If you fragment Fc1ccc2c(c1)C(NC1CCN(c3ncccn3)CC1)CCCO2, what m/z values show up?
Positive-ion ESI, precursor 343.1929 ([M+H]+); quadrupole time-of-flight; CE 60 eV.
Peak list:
mz <- c(97.0456, 108.0565, 109.0453, 115.0550, 117.0705, 125.0405, 134.0723, 137.0765)
intensity <- c(72, 83, 999, 68, 62, 348, 80, 86)
